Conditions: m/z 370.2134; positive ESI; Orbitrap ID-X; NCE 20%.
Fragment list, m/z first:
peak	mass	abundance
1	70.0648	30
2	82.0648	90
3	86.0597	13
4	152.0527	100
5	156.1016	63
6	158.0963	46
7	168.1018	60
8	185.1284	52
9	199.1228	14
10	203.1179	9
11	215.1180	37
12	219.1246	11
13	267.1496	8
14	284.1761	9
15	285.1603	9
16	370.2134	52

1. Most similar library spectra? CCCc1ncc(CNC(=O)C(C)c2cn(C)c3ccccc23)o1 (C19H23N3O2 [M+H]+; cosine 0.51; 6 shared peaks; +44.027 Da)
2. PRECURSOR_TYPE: [M+H]+
3. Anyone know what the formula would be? C21H27N3O3
4. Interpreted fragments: 215.1180 C13H15N2O+, 199.1228 C13H15N2+, 185.1284 C9H17N2O2+, 168.1018 C9H14NO2+, 158.0963 C11H12N+, 156.1016 C8H14NO2+, 82.0648 C5H8N+, 70.0648 C4H8N+
5. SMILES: CCc1cccc2c(CC(=O)N3CCC4(CC3)NC(=O)C(CC)O4)c[nH]c12
